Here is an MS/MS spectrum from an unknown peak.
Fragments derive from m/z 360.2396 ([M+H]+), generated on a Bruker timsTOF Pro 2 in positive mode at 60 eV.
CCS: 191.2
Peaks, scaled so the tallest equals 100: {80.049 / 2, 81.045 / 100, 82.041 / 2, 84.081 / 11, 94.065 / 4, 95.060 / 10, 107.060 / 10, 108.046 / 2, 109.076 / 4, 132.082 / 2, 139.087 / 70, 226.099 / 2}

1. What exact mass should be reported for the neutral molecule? 359.2321
2. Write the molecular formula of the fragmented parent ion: C19H30N5O2+
3. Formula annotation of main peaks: 139.087 C7H11N2O+, 109.076 C6H9N2+, 107.060 C6H7N2+, 95.060 C5H7N2+, 94.065 C6H8N+, 84.081 C5H10N+, 81.045 C4H5N2+
4. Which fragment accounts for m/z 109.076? C6H9N2+
5. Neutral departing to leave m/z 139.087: C12H19N3O
6. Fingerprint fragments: 84.081 = tetrahydropyridinium (piperidine type)
7. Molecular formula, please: C19H29N5O2
8. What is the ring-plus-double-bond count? 8
9. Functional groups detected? amide, methoxy, tertiary amine, piperidine, pyrazole
10. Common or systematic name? 5-(1-{[1-(2-methoxyethyl)-1H-pyrazol-4-yl]methyl}piperidin-2-yl)-N,1-dimethyl-1H-pyrrole-2-carboxamide
11. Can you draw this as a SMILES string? CNC(=O)c1ccc(C2CCCCN2Cc2cnn(CCOC)c2)n1C
